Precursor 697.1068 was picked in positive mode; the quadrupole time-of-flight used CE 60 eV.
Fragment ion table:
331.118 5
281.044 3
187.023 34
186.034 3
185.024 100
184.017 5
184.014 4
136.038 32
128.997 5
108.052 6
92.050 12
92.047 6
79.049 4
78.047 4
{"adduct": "[2M+H]+", "formula": "C16H13ClN2O5", "fragments": "184.017 C8H7ClNO2+; 136.038 C7H6NO2+; 92.050 C6H6N+", "smiles": "O=C(Cc1ccccc1[N+](=O)[O-])Nc1cc2c(cc1Cl)OCCO2", "name": "N-(7-chloro-2,3-dihydro-1,4-benzodioxin-6-yl)-2-(2-nitrophenyl)acetamide"}
